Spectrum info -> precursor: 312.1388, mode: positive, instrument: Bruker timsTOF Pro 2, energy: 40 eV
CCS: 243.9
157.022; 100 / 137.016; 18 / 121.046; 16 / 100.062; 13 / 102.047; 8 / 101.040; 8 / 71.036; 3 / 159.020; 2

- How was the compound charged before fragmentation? [M+H]+
- Formula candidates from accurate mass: C14H19ClFN5 (+0.7 ppm), C11H19F6NO2 (-1.5 ppm), C17H17F4N (+5.8 ppm), C8H22N7O2PS (+7.0 ppm), C9H19F2N7OS (-7.9 ppm); 34 CHNOPSFCl formulas within 10 ppm
- Formula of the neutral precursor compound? C14H19ClFN5
- Fragment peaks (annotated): 157.022 C8H7ClF+, 137.016 C8H6Cl+, 121.046 C8H6F+, 101.040 C8H5+, 100.062 C2H6N5+, 71.036 CH3N4+
- Proposed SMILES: CC(NCc1nnnn1C(C)(C)C)c1ccc(F)cc1Cl
